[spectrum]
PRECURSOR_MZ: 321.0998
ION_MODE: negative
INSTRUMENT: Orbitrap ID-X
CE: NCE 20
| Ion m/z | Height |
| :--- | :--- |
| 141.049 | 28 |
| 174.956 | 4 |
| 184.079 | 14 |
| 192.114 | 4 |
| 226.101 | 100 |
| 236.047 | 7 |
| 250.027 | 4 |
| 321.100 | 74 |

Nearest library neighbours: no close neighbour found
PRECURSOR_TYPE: [M-H]-
Based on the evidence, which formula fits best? C12H17F3N4OS
Tentative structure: CCCNC(=O)C1CCCN(c2nc(C(F)(F)F)ns2)C1
